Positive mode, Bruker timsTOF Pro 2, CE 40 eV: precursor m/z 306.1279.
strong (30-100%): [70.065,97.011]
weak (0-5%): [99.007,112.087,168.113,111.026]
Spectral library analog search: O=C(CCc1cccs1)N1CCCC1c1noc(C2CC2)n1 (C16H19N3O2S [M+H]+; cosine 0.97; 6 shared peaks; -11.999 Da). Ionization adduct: [M+H]+. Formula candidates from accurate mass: C23H15N (+0.6 ppm), C7H21ClFN7OS (+1.8 ppm), C13H13F2N7 (+1.9 ppm), C15H19N3O2S (+2.7 ppm), C9H19ClF3N5O (-7.9 ppm); 40 CHNOPSFCl formulas within 10 ppm. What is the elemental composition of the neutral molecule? C15H19N3O2S. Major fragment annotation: 168.113 C8H14N3O+; 112.087 C5H10N3+; 111.026 C6H7S+; 97.011 C5H5S+; 70.065 C4H8N+. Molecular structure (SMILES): CCc1nc(C2CCCN2C(=O)CCc2cccs2)no1. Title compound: 1-[2-(5-ethyl-1,2,4-oxadiazol-3-yl)pyrrolidin-1-yl]-3-(thiophen-2-yl)propan-1-one.
